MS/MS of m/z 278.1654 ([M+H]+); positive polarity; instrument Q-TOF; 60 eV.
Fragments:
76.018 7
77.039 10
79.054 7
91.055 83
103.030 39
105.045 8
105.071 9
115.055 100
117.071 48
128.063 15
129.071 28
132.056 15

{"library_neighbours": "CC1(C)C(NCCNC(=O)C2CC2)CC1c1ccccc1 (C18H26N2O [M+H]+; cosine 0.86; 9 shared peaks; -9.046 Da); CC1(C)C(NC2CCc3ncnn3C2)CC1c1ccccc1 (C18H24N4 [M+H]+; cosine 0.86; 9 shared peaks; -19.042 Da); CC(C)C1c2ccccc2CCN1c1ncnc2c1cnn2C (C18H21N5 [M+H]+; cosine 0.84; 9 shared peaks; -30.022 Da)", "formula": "C18H19N3", "diagnostic_ions": "91.055 = benzyl/tropylium; 77.039 = phenyl", "groups": "nitrile; benzene ring; pyridine", "smiles": "CC(C)C1c2ccccc2CCN1c1cccc(C#N)n1"}
